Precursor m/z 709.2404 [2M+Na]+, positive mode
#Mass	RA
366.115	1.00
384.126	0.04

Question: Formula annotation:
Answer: C16H22FNO4S
Question: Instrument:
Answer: Bruker timsTOF Pro 2
Question: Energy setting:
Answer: 20/40/60 eV combined
Question: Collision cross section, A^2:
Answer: 275.8
